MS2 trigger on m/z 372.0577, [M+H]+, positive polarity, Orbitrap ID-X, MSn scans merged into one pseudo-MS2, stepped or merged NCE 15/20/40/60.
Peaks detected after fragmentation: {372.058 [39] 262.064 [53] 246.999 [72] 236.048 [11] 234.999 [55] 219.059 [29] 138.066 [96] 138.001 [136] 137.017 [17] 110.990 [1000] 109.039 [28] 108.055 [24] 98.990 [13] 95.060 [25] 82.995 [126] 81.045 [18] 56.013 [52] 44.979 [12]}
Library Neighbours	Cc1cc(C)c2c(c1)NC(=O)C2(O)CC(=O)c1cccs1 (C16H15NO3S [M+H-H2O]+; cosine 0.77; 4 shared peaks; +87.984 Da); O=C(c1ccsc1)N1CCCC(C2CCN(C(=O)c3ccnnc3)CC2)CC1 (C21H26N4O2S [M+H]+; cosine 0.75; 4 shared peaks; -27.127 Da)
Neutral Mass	371.0511
Formula	C16H13N5O2S2
Fragments	138.066 C6H8N3O+; 138.001 C6H4NOS+; 82.995 C4H3S+
Rdbe	13
Name	1-METHYL-N-({5-[3-(THIOPHEN-2-YL)-1,2,4-OXADIAZOL-5-YL]THIOPHEN-2-YL}METHYL)-1H-PYRAZOLE-5-CARBOXAMIDE
Smiles	Cn1nccc1C(=O)NCc1ccc(-c2nc(-c3cccs3)no2)s1
